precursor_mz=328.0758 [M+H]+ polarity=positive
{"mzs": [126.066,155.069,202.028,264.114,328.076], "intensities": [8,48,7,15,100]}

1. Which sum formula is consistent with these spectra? C13H14FN3O4S
2. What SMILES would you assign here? COc1ncc(NS(=O)(=O)Cc2ccccc2F)c(OC)n1
3. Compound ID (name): N-(2,4-dimethoxypyrimidin-5-yl)-1-(2-fluorophenyl)methanesulfonamide
4. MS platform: Orbitrap ID-X
5. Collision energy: NCE 20
